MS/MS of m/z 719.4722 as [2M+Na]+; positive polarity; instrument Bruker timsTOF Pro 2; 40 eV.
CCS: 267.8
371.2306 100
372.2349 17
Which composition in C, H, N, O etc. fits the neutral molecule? C20H32N2O3. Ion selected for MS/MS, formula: C40H64N4NaO6+. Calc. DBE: 6.
